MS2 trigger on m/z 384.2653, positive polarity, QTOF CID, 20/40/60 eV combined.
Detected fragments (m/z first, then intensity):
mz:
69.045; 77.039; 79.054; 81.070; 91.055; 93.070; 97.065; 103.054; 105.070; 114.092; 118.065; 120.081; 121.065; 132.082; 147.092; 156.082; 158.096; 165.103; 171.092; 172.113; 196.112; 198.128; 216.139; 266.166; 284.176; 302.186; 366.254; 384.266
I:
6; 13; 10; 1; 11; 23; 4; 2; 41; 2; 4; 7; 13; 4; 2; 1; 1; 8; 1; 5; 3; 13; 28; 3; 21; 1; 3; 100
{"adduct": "[M+H]+", "formula": "C23H33N3O2", "groups": "alcohol, secondary amine, benzene ring, pyrazole", "smiles": "OC1CC(Cn2cccn2)CC1NCc1ccccc1COC1CCCCC1"}
